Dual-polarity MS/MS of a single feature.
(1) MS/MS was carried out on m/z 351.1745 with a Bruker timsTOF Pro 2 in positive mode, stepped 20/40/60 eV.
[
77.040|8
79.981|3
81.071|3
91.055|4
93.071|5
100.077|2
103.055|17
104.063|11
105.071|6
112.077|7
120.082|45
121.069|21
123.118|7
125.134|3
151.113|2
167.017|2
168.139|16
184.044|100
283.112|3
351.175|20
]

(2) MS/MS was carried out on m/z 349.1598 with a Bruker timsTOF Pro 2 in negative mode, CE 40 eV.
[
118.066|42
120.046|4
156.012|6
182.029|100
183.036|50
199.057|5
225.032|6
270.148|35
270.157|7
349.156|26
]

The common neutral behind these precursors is 350.1672 from 351.1745 as [M+H]+; 350.1671 from 349.1598 as [M-H]-.
FORMULA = C18H26N2O3S
FRAGMENTS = from the [M-H]- precursor, 183.036 C8H9NO2S-; 182.029 C8H8NO2S-; 156.012 C6H6NO2S-; 118.066 C8H8N-
SMILES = C(=C(C)C)C1C(C(=O)NC(C)c2ccc(S(N)(=O)=O)cc2)C1(C)C
